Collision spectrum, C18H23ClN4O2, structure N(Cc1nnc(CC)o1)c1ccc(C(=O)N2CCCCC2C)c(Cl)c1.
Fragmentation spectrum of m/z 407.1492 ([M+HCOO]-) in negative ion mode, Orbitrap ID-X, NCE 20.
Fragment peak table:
44.998 999
361.143 92
97.040 92
41.998 44
